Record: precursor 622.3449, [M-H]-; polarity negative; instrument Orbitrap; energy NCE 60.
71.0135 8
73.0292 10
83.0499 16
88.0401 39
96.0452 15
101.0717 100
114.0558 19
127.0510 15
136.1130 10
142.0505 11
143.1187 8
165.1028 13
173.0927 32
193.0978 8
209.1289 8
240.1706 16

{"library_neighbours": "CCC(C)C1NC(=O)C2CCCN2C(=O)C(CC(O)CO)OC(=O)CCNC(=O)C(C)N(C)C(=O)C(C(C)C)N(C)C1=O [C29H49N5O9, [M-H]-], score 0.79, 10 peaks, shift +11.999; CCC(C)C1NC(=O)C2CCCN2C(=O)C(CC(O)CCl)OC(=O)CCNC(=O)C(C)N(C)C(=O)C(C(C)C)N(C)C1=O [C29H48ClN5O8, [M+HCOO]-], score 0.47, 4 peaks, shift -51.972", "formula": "C30H49N5O9", "class": "Depsipeptides", "smiles": "C1CNC(=O)C(C)N(C)C(=O)C(C(C)C)N(C)C(=O)C(C(C)CC)NC(=O)C2CCCN2C(=O)C(CC(C)C(=O)O)OC1=O", "name": "Destruxin D", "main_family": "Clavicipitaceae"}
